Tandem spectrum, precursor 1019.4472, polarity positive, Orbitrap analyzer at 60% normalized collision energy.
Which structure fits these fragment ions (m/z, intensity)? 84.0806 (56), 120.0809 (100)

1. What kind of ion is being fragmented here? [M+H]+
2. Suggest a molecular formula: C49H66N10O10S2
3. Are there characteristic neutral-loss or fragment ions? 120.0809 = phenylalanine immonium
4. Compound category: Organic acids and derivatives > Carboxylic acids and derivatives > Amino acids, peptides, and analogues
5. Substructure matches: amide, lactam, alcohol, primary amine, benzene ring, indole
6. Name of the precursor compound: Octreotide
7. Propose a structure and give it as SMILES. CC(O)C(CO)NC(=O)C1CSSCC(NC(=O)C(N)Cc2ccccc2)C(=O)NC(Cc2ccccc2)C(=O)NC(Cc2c[nH]c3ccccc23)C(=O)NC(CCCCN)C(=O)NC(C(C)O)C(=O)N1
